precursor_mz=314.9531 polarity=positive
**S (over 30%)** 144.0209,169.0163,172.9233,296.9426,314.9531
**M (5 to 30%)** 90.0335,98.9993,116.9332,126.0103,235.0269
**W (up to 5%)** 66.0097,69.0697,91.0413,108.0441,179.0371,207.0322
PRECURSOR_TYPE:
[M+H]+
Which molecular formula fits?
C11H8BrClN2O2
Can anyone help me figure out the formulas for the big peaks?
296.9426 C11H7BrClN2O+, 172.9233 C5H2BrO2+, 169.0163 C7H6ClN2O+
Losses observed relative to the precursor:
H2O (water) to 296.9426
SMILES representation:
Cc1nc(NC(=O)c2ccc(Br)o2)ccc1Cl
Which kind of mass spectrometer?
Orbitrap ID-X
Which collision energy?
NCE 20/30/60 merged
